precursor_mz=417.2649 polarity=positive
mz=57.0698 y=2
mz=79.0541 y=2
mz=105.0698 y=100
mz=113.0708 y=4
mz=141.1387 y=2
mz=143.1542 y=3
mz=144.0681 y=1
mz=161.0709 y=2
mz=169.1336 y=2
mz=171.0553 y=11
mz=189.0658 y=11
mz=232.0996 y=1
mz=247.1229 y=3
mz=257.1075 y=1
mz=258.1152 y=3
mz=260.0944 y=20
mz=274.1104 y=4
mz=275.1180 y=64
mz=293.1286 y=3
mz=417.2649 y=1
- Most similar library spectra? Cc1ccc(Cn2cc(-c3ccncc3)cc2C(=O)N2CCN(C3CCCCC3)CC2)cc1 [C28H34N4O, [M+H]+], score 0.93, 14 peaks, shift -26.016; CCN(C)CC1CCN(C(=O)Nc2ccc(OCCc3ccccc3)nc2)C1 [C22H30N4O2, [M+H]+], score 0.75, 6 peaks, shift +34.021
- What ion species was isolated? [M+H]+
- Possible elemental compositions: C26H32N4O (0.0 ppm), C18H33F5N4O (+0.4 ppm), C16H30F2N10O (+1.0 ppm), C26H40S2 (+1.2 ppm); 32 CHNOPSFCl formulas within 5 ppm
- Proposed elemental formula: C26H32N4O
- What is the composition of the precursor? C26H33N4O+
- What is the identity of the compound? 1-{1-[(2-METHYLPHENYL)METHYL]-4-(PYRIDIN-4-YL)-1H-PYRROLE-2-CARBONYL}-4-(2-METHYLPROPYL)PIPERAZINE
- SMILES: Cc1ccccc1Cn1cc(-c2ccncc2)cc1C(=O)N1CCN(CC(C)C)CC1
- Which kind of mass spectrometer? Orbitrap ID-X
- CE: NCE 60
